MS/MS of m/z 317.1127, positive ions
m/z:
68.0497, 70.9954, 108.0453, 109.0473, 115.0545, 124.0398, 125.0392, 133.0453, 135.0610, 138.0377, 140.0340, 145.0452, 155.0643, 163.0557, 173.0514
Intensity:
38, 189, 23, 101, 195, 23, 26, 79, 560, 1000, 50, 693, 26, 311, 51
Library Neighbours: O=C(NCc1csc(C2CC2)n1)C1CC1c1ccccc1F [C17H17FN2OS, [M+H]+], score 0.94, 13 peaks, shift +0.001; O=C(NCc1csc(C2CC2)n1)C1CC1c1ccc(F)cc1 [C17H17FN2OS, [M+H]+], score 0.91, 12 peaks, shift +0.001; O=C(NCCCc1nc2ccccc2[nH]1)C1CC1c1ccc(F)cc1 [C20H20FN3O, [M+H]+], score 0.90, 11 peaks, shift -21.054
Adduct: [M+H]+
Formula: C17H17FN2OS
Smiles: O=C(NCc1csc(C2CC2)n1)C1CC1c1cccc(F)c1
Name: N-[(2-cyclopropyl-1,3-thiazol-4-yl)methyl]-2-(3-fluorophenyl)cyclopropane-1-carboxamide
Instrument: Bruker timsTOF Pro 2
Collision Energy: 40 eV
Ccs: 179.6
